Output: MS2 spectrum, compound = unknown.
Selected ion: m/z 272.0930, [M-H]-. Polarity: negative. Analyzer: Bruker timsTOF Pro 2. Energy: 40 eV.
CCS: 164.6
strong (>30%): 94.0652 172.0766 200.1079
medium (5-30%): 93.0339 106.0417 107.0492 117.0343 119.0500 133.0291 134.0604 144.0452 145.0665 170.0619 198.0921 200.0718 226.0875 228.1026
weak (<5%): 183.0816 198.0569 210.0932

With [M-H]- as the ion type, we get M = 272.0930 + 1.0073 = 273.1003.
Tolerance 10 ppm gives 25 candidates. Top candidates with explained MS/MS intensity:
C15H15NO4 +0.6 ppm, 100%
C9H16N5O3P +4.4 ppm, 100%
C8H12FN7O3 +6.3 ppm, 99%
Candidate C15H15NO4 preferred (+0.6 ppm, RDBE 9); candidates such as C9H16N5O3P achieve the same coverage only with more heteroatom kinds.
Here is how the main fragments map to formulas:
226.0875 C14H12NO2-, loss of formic acid (or H2O + CO) (CH2O2)
200.1079 C13H14NO-, loss of C2O3
172.0766 C11H10NO-, loss of C4H4O3
94.0652 C6H8N-, loss of C9H6O4
93.0339 C6H5O-, loss of C9H9NO3
ID: O=C(O)C1CCCCN1C(=O)c1coc2ccccc12  FORMULA: C15H15NO4
